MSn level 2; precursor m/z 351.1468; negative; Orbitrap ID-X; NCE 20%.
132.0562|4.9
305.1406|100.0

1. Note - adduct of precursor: [M+HCOO]-
2. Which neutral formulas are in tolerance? C18H18N4O (+1.8 ppm), C8H16F2N10O (+3.1 ppm), C18H26S2 (+3.3 ppm), C8H19FN10S (-4.2 ppm); 15 CHNOPSFCl formulas within 5 ppm
3. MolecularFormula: C18H18N4O
4. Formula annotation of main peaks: 305.1406 C18H17N4O-; 132.0562 C7H6N3-
5. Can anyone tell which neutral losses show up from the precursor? CH2O2 (formic acid from the adduct) to 305.1406
6. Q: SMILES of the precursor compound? Cc1cc(NC2CCC(=O)NC2c2ccccc2)ncc1C#N
